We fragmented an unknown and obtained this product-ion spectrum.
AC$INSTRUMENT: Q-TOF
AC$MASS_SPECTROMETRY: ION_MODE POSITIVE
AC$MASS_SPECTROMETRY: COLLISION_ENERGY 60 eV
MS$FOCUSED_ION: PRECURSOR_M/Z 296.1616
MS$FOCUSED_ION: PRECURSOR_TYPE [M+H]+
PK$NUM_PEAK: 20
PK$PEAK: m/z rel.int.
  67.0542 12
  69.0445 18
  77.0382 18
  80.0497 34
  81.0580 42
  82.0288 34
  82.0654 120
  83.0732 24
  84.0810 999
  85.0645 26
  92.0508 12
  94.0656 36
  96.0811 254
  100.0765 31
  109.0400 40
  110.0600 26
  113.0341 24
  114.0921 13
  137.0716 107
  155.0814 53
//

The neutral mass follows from [M+H]+ as 296.1616 - 1.0073 = 295.1543 Da.
For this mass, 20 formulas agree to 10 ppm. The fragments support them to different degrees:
C15H17N7 -0.7 ppm, 94%
C14H21N3O4 +3.8 ppm, 100%
C12H18FN7O -4.6 ppm, 100%
C14H22ClN5 -6.9 ppm, 94%
C8H22N7O3P +7.3 ppm, 91%
Coverage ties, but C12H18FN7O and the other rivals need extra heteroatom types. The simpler C14H21N3O4 is right (+3.8 ppm; RDBE 6).
Product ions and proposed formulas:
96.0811 C6H10N+, loss of C8H12N2O4
94.0656 C6H8N+, loss of C8H14N2O4
84.0810 C5H10N+, loss of C9H12N2O4; tetrahydropyridinium (piperidine type)
82.0654 C5H8N+, loss of C9H14N2O4
81.0580 C5H7N+, loss of C9H15N2O4
Fragment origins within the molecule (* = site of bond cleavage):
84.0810 *C1CCCN(*)C1
82.0654 *C1CCCN(*)C1
81.0580 *C1CCCN(*)C1
The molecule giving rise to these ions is C1(OC2CCC2)CCCN(C(=O)Cn2nc(C)oc2=O)C1 (C14H21N3O4).
